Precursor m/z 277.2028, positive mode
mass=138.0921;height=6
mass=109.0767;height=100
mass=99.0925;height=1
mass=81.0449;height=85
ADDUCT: [M+H]+
CANDIDATE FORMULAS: C15H24N4O (+1.9 ppm), C12H25FN4O2 (-2.3 ppm), C15H32S2 (+3.6 ppm), C14H29ClN2O (-4.8 ppm), C8H21FN10 (+7.4 ppm); 7 CHNOPSFCl formulas within 10 ppm
FORMULA: C15H24N4O
SMILES: CCn1nccc1CN1CCCN(C(=O)C2CC2)CC1
INSTRUMENT: Bruker timsTOF Pro 2
COLLISION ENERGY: 40 eV
CCS: 163.0
